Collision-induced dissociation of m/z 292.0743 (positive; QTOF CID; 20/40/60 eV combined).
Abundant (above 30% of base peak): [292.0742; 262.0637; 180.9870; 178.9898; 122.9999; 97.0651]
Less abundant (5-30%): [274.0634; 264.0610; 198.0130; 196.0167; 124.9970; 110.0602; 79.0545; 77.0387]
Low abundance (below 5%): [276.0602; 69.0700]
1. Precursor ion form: [M+H-CH3OH]+
2. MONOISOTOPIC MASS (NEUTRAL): 323.0924
3. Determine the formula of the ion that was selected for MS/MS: C15H15ClNO3+
4. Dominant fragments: 262.0637 C14H13ClNO2+; 196.0167 C9H7ClNO2+; 178.9898 C9H4ClO2+; 122.9999 C7H4Cl+; 97.0651 C6H9O+
5. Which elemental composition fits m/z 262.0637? C14H13ClNO2+
6. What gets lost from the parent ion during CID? CH2O (formaldehyde) to 262.0637
7. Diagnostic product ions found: 77.0387 = phenyl
8. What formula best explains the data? C16H18ClNO4
9. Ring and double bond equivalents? 8
10. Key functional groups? amide, methoxy, benzene ring, furan, aryl chloride
11. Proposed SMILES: O(C)C1(CNC(=O)c2cc3cc(Cl)ccc3o2)CCOCC1
